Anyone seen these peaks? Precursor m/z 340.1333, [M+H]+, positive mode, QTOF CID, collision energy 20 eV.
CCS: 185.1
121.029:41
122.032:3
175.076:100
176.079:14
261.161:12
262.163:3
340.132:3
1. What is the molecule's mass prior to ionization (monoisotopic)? 339.1253
2. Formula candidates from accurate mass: C15H21N3O4S (+2.2 ppm), C10H22ClN7O2S (+4.7 ppm), C16H22FN3S2 (+6.2 ppm), C8H21F3N5O4P (-6.8 ppm); 60 CHNOPSFCl formulas within 10 ppm
3. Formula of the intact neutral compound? C15H21N3O4S
4. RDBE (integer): 7
5. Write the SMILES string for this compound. NS(=O)(=O)N1CCN(C(=O)c2ccc(OCC3CC3)cc2)CC1
6. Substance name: 4-[4-(cyclopropylmethoxy)benzoyl]piperazine-1-sulfonamide
